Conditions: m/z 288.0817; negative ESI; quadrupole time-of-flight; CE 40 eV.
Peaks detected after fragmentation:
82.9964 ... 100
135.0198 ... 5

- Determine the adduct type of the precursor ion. [M-H]-
- Which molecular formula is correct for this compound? C14H15N3O2S
- Can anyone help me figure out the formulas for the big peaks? 82.9964 C4H3S-
- 2D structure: c1csc(C(=O)Nc2ccc(N3CCOCC3)nc2)c1
